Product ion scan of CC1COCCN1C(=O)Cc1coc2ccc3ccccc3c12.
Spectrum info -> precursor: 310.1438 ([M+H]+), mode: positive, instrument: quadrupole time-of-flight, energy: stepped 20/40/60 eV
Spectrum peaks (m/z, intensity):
70.029:226 72.044:106 102.092:792 128.071:211 152.062:321 153.070:369 181.065:999 310.145:860
CCS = 170.5
